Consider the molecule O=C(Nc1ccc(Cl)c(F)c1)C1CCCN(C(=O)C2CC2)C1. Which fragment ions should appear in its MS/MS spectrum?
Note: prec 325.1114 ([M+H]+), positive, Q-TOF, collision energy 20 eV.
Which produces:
M/Z:
84.081, 112.076, 152.108, 180.103, 257.086, 325.112
relative abundance:
9, 14, 31, 100, 11, 25
assignment:
C5H10N+, C6H10NO+, -, C10H14NO2+, C12H15ClFN2O+, C16H19ClFN2O2+
